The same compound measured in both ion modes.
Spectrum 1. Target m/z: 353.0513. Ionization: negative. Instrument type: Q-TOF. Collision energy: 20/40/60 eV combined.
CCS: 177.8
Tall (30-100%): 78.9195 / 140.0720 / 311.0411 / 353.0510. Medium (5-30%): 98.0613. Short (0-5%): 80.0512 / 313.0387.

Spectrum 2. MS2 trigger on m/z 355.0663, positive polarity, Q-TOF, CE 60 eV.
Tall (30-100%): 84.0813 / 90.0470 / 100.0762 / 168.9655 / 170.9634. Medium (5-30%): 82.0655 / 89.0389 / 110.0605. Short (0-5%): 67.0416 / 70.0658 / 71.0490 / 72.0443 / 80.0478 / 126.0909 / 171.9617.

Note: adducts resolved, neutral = 354.0586 from 353.0513 as [M-H]-; 354.0590 from 355.0663 as [M+H]+.
Formula: C15H19BrN2O3
Fragments: from the [M-H]- precursor, 311.0411 C13H16BrN2O2-; 140.0720 C7H10NO2-; 98.0613 C5H8NO-; 78.9195 Br-
Smiles: C(=O)(NCc1cccc(Br)c1)C1(O)CCCN(C(C)=O)C1
